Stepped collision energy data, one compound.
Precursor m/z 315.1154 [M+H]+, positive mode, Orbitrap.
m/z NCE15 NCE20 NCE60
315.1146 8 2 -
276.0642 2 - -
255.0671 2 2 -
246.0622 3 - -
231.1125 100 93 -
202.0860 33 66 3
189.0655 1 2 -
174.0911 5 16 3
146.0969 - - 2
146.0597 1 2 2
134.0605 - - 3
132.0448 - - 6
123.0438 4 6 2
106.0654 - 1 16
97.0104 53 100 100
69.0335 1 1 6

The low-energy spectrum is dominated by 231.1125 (C13H15N2O2+), the high-energy spectrum by 97.0104 (C5H5S+).
Question: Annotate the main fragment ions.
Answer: 231.1125 C13H15N2O2+; 202.0860 C12H12NO2+; 174.0911 C11H12NO+; 106.0654 C7H8N+; 97.0104 C5H5S+
Question: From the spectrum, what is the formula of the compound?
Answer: C17H18N2O2S
Question: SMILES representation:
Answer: O=C(Cc1ccc(NC(=O)C2CC2)cc1)NCc1cccs1
